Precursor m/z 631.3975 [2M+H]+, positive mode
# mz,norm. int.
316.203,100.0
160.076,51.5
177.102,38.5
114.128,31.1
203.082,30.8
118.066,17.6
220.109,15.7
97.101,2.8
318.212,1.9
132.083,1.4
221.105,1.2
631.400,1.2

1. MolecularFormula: C18H25N3O2
2. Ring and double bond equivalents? 8
3. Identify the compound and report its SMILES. C1(=O)CC(CNC(=O)NCC2(CCC)CC2)c2ccccc2N1
4. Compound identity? 1-[(2-oxo-1,2,3,4-tetrahydroquinolin-4-yl)methyl]-3-[(1-propylcyclopropyl)methyl]urea
5. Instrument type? Bruker timsTOF Pro 2
6. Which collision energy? stepped 20/40/60 eV
7. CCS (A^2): 248.8
